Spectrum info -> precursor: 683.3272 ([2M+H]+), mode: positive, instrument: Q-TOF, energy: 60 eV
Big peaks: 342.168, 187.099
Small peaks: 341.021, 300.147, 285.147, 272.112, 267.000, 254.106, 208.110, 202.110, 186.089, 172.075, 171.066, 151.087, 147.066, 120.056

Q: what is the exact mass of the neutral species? 341.1600
Molecular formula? C16H19N7O2
Identify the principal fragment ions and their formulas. 342.168 C16H20N7O2+; 187.099 C10H11N4+; 147.066 C7H7N4+
Substructure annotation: pyridine, pyrrolidine, pyrimidine
Structural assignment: Cn1c(N2CCC(Nc3cccc4nncn34)C2)cc(=O)n(C)c1=O
